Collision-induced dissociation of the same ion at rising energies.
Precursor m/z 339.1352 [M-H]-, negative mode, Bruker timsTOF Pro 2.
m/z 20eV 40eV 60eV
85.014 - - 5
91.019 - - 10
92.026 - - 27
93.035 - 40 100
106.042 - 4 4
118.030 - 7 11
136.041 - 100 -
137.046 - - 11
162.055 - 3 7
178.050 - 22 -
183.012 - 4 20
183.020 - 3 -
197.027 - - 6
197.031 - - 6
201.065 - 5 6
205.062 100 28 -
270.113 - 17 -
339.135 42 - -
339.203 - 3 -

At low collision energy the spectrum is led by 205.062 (C10H9N2O3-); at high energy, 93.035 (C6H5O-) takes over.
1. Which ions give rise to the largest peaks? 270.113 C16H16NO3-; 205.062 C10H9N2O3-; 178.050 C9H8NO3-; 137.046 C7H7NO2-; 136.041 C7H6NO2-; 118.030 C7H4NO-; 93.035 C6H5O-; 92.026 C6H4O-
2. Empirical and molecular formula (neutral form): C19H20N2O4
3. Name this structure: N-(1-hydroxy-3-phenylpropan-2-yl)-5-oxo-2,3,4,5-tetrahydro-1,4-benzoxazepine-7-carboxamide
4. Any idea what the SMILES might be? O=C(NC(CO)Cc1ccccc1)c1ccc2c(c1)C(=O)NCCO2
